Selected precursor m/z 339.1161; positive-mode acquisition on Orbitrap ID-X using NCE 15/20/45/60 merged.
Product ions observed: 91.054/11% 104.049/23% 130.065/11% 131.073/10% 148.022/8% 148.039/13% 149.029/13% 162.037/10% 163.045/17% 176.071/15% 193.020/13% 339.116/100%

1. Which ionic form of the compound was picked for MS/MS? [M+H]+
2. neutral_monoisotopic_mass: 338.1089
3. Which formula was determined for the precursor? C19H19N2O2S+
4. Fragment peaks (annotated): 176.071 C10H10NO2+; 148.039 C8H6NO2+; 104.049 C7H6N+
5. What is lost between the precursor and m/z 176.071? C9H9NS
6. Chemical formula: C19H18N2O2S
7. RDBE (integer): 12
8. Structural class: Organonitrogen compounds / Amines
9. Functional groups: ester, aniline nitrogen, benzene ring, thiazole
10. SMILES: CCOC(=O)c1ccc(N(C)c2csc(-c3ccccc3)n2)cc1
11. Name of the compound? Neuropathiazol
